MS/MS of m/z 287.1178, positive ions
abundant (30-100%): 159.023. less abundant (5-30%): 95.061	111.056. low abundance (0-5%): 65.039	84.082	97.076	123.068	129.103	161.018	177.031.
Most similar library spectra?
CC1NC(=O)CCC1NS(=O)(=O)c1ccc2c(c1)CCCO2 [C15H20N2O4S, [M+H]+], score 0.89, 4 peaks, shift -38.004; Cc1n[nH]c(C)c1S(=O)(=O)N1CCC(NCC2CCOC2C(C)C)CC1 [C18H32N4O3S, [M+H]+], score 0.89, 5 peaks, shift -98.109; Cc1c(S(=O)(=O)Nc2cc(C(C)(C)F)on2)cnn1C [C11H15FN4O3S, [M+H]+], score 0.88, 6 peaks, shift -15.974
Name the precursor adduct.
[M+H]+
Candidate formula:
C11H18N4O3S
Top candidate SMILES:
C1(NC(=O)CN(C)S(=O)(=O)c2c(C)n[nH]c2C)CC1
Which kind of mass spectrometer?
Bruker timsTOF Pro 2
CE:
40 eV
CCS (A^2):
163.3
